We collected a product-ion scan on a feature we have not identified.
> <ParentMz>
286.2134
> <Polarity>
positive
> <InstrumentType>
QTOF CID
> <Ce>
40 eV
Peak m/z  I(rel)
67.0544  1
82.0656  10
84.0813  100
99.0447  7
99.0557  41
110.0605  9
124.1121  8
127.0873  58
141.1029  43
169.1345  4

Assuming [M+H]+, subtracting the adduct gives 286.2134 - 1.0073 = 285.2061 Da for the neutral.
Neutral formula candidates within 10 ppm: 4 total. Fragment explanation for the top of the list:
C14H27N3O3 +3.1 ppm, 97%
C12H24FN7 -5.6 ppm, 40%
C14H27F4N -6.4 ppm, 0%
C9H25F2N7O -9.6 ppm, 0%
Second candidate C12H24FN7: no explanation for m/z 127.0873. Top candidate C14H27N3O3: C6H11N2O+.
Fragment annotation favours C14H27N3O3, with a +3.1 ppm error and RDBE of 3.
Product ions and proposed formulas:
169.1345 C9H17N2O+, loss of C5H11NO2
141.1029 C7H13N2O+, loss of C7H15NO2
127.0873 C6H11N2O+, loss of C8H17NO2
124.1121 C8H14N+, loss of C6H14N2O3
110.0605 C6H8NO+, loss of C8H20N2O2
99.0557 C4H7N2O+, loss of C10H21NO2
99.0447 C5H7O2+, loss of C9H21N3O
84.0813 C5H10N+, loss of C9H18N2O3; tetrahydropyridinium (piperidine type)
82.0656 C5H8N+, loss of C9H20N2O3
Identity: N-[(1,4-dioxan-2-yl)methyl]-4-[(propan-2-yl)amino]piperidine-1-carboxamide, C14H27N3O3, structure CC(C)NC1CCN(C(=O)NCC2COCCO2)CC1.
